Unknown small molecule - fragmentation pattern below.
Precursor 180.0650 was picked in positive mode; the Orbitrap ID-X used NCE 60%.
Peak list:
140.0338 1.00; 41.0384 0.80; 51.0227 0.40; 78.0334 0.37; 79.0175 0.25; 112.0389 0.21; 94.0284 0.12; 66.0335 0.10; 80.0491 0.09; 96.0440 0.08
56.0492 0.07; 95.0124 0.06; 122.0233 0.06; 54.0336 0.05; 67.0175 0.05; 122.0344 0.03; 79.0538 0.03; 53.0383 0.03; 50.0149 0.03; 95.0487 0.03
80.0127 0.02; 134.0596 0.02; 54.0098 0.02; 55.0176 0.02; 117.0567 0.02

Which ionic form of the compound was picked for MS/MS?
[M+H]+
Formula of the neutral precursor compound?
C9H9NO3
What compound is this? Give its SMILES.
C1CC1n1cc(C(=O)O)ccc1=O
What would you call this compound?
1-cyclopropyl-6-oxo-1,6-dihydropyridine-3-carboxylic acid
